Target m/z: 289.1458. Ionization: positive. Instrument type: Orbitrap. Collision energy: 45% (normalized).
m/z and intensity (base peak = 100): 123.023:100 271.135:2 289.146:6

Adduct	[M+H]+
Formula	C15H17FN4O
Smiles	Cn1ccnc1N1CCN(C(=O)c2ccc(F)cc2)CC1
